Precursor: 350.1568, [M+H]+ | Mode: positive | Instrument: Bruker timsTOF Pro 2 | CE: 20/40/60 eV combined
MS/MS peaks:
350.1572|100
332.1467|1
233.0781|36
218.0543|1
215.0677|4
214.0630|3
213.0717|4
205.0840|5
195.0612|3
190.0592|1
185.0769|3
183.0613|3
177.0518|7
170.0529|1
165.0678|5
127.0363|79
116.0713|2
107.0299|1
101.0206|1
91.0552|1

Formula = C19H21F2NO3
Smiles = OCC1CN(Cc2cccc(OCc3ccc(F)cc3F)c2)CC1O
